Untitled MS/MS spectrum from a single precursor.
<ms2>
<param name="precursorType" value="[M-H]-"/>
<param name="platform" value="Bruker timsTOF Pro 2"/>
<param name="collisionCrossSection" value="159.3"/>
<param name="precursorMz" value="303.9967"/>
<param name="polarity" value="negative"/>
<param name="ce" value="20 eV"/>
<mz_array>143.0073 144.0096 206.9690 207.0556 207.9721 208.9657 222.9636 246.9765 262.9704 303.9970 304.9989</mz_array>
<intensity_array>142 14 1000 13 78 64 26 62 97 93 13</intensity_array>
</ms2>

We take [M-H]-, so the intact neutral weighs 303.9967 + 1.0073 = 305.0040 Da.
Taking C10H9ClFN3O3S from the 66 candidates at 10 ppm (+0.8 ppm error, RDBE 7).
Main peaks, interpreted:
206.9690 C7H5ClFO2S-, loss of C3H3N3O
143.0073 C7H5ClF-, loss of C3H3N3O3S
Possible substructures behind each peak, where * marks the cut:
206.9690 *S(=O)(=O)c1cc(C)c(F)cc1Cl
143.0073 *c1cc(C)c(F)cc1Cl
Identification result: 2-chloro-4-fluoro-5-methyl-N-(4-methyl-1,2,5-oxadiazol-3-yl)benzene-1-sulfonamide (C10H9ClFN3O3S) with SMILES Cc1cc(S(=O)(=O)Nc2nonc2C)c(Cl)cc1F.
